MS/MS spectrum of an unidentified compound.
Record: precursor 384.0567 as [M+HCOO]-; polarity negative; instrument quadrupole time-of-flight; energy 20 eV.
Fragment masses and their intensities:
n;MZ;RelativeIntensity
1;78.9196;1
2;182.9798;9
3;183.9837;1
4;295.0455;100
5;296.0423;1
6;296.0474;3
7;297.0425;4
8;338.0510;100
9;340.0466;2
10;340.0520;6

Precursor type [M+HCOO]-; M(neutral) = 384.0567 - 44.9982 = 339.0585 Da.
Elemental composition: C14H18BrN3O2, +0.8 ppm, RDBE 7.
Product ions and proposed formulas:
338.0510 C14H17BrN3O2-, loss of formic acid from the adduct (CH2O2)
295.0455 C13H16BrN2O-, loss of C2H3NO3
182.9798 C8H8Br-, loss of C7H11N3O4
Candidate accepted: Brc1ccc(C(C)C(=O)NC2CCN(C(N)=O)C2)cc1, C14H18BrN3O2.
